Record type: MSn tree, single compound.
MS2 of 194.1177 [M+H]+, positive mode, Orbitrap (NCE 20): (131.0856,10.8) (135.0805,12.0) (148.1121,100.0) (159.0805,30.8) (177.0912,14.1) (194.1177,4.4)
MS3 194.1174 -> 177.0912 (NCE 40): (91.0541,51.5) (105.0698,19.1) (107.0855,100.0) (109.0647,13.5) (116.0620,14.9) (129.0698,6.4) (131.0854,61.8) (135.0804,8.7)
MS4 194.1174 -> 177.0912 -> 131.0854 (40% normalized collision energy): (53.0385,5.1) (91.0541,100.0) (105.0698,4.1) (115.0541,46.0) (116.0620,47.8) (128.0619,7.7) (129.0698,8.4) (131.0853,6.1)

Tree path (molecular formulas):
C11H16NO2+ -(H3N)-> C11H13O2+ -(CH2O2)-> C10H11+
1. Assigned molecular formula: C11H15NO2
2. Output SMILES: Cc1ccc(CC(N)C(=O)O)cc1C
